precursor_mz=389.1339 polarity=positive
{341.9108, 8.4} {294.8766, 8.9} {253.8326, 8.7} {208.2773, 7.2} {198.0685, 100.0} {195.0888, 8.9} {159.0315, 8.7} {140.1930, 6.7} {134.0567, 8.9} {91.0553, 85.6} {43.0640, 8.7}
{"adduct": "[M+H]+", "candidate_formulas": "C25H18F2O2 (-2.2 ppm), C20H21FN2O3S (+2.4 ppm), C18H23F3N2S2 (+3.0 ppm); 146 CHNOPSFCl formulas within 10 ppm", "formula": "C20H21FN2O3S", "smiles": "O=C(Nc1cc(N2CCCS2(=O)=O)ccc1F)C1(c2ccccc2)CCC1", "name": "N-[5-(1,1-dioxo-1lambda6,2-thiazolidin-2-yl)-2-fluorophenyl]-1-phenylcyclobutane-1-carboxamide", "instrument": "Bruker timsTOF Pro 2", "collision_energy": "60 eV", "ccs": "196.6"}
